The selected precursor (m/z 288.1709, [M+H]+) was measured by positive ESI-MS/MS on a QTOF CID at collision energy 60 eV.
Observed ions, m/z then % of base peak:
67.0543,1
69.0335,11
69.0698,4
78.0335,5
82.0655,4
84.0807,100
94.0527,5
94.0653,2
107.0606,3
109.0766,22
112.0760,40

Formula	C16H21N3O2
Groups	amide; pyridine; piperidine
Smiles	C(=O)(C1CCCN(C(=O)C2CC2)C1)N(C)c1ccccn1
